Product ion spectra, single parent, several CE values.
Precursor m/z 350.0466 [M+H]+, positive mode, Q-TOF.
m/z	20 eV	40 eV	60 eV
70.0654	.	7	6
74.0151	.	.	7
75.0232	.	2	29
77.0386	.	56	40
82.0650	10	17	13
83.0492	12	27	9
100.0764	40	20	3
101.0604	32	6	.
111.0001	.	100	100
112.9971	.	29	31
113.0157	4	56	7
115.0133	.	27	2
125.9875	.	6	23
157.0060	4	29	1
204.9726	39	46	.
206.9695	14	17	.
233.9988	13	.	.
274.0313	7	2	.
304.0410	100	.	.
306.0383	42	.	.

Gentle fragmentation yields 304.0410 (C12H15ClNO4S+) as the main ion, while stronger fragmentation makes 111.0001 (C6H4Cl+) the main ion.
1. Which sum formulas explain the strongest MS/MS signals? 304.0410 C12H15ClNO4S+; 233.9988 C8H9ClNO3S+; 204.9726 C7H6ClO3S+; 113.0157 C6H6Cl+; 111.0001 C6H4Cl+; 101.0604 C5H9O2+; 100.0764 C5H10NO+; 83.0492 C5H7O+
2. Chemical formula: C13H16ClNO6S
3. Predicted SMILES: c1c(Cl)ccc(OC)c1S(=O)(=O)NC(C(=O)O)C1CCOC1
